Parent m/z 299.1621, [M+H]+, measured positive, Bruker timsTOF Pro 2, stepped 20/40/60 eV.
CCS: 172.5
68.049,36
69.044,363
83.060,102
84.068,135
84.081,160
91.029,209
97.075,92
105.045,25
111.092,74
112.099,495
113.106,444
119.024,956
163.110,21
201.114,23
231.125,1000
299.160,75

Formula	C15H18N6O
Fragments	231.125 C12H15N4O+, 119.024 C6H3N2O+, 113.106 C6H13N2+, 112.099 C6H12N2+, 69.044 C3H5N2+
Smiles	CCN1CCN(C(=O)c2c[nH]c(C#N)c2)CC1c1ncc[nH]1
